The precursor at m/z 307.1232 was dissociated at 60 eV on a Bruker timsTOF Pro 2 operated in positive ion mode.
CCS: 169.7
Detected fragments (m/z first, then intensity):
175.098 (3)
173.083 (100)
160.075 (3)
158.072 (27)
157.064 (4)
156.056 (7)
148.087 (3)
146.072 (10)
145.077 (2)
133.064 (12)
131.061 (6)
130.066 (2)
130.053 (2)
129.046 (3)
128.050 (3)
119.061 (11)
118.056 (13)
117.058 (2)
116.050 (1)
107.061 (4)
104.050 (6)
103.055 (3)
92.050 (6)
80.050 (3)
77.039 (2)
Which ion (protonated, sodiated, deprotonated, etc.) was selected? [M+H]+
Which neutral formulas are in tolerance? C11H16F6N2O (-2.5 ppm), C14H18N4O2S (+2.9 ppm), C12H20FN2O4P (+4.7 ppm), C16H16F2N2O2 (-6.7 ppm), C17H20FO2P (-8.4 ppm); 43 CHNOPSFCl formulas within 10 ppm
Suggest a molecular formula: C14H18N4O2S
Fragment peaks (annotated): 173.083 C9H9N4+; 158.072 C9H8N3+; 146.072 C8H8N3+
Annotated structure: Cn1cnnc1-c1ccccc1NS(=O)(=O)CC1CCC1
Name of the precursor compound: 1-cyclobutyl-N-[2-(4-methyl-4H-1,2,4-triazol-3-yl)phenyl]methanesulfonamide
